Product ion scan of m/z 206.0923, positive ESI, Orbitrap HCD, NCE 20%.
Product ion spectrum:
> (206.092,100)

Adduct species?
[M+H]+
What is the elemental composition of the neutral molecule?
C10H11N3O2
Can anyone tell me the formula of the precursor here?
C10H12N3O2+
